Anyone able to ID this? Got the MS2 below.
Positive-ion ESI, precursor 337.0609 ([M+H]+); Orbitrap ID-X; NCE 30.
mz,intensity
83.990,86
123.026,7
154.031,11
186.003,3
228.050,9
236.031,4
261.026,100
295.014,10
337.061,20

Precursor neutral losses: C3H6 (propene) to 295.014
Give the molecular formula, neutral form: C14H16N4S3
Structural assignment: CC(C)SCc1nnc2sc(CSc3ccccc3)nn12
